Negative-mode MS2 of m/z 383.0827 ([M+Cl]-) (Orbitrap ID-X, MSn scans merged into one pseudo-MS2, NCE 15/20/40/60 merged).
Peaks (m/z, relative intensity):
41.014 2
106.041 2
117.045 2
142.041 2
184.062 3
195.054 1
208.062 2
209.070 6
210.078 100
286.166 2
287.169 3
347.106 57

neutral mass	348.1135
fragments	347.106 C18H12FN6O-; 210.078 C11H8N5-; 209.070 C11H7N5-
neutral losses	ClH (hydrogen chloride) to 347.106
formula	C18H13FN6O
rdbe	15
smiles	Cc1c(C(=O)Nc2ccc(F)cc2)cnc2nc(-c3cccnc3)nn12
name	N-(4-fluorophenyl)-7-methyl-2-(3-pyridinyl)[1,2,4]triazolo[1,5-a]pyrimidine-6-carboxamide
